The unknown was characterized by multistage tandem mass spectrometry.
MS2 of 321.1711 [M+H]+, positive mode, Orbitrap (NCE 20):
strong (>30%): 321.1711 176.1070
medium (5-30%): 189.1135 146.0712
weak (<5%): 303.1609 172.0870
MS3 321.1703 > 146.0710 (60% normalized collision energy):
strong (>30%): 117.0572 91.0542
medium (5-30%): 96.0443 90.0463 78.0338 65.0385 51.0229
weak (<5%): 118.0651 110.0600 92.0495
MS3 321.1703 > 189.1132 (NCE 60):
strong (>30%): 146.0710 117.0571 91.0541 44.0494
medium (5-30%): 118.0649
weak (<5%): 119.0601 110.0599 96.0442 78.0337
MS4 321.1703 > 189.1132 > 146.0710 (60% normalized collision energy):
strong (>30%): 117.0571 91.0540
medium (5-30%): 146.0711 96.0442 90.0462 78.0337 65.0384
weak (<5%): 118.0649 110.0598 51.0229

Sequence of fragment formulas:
C19H21N4O+ -(C11H13NO)-> C8H8N3+
C19H21N4O+ -(C9H8O)-> C10H13N4+ -(C2H5N)-> C8H8N3+
Give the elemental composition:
C19H20N4O
Structure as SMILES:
Cc1cccc(CC(=O)NCCn2ccc(-c3ccccn3)n2)c1
